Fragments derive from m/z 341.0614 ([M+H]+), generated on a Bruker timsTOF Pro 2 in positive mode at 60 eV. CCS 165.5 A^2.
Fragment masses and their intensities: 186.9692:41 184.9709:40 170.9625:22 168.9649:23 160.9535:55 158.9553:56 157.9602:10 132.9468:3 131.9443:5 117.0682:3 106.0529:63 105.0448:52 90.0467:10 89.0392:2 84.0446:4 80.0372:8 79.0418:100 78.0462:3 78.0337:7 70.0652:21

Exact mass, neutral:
340.0535
Annotated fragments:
184.9709 C6H6BrN2+, 158.9553 C4H4BrN2+, 106.0529 C6H6N2+, 105.0448 C6H5N2+, 79.0418 C5H5N+
So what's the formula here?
C13H17BrN4O2
Molecular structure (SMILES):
CC(=O)NC1CCN(C(=O)C2(n3cc(Br)cn3)CC2)C1
